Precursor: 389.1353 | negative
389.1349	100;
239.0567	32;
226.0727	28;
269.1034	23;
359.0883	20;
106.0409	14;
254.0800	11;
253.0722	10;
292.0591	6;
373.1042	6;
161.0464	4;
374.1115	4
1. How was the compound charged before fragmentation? [M-H]-
2. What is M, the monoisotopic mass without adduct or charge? 390.1440
3. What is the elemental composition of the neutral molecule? C20H18N6O3
4. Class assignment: Diazines / Pyrimidines and pyrimidine derivatives
5. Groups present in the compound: amide; methoxy; benzene ring; pyridine; imidazole; pyrimidine
6. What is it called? BAY 61-3606
7. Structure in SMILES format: O(C)c1ccc(-c2cc3nccn3c(Nc3ncccc3C(N)=O)n2)cc1OC
8. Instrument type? Orbitrap ID-X, MSn scans merged into one pseudo-MS2
9. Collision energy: merged NCE 20/40/45/60
